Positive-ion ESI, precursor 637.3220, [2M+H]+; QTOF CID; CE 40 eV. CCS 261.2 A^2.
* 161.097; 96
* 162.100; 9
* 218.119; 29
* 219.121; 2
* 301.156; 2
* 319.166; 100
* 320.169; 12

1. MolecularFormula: C17H22N2O4
2. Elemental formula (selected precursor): C34H45N4O8+
3. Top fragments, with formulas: 319.166 C17H23N2O4+, 218.119 C13H16NO2+, 161.097 C11H13O+
4. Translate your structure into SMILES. CC(C)(C)c1ccc(C(=O)NCC(=O)NC2COC(=O)C2)cc1
5. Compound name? 2-[(4-tert-butylphenyl)formamido]-N-[(3S)-5-oxooxolan-3-yl]acetamide
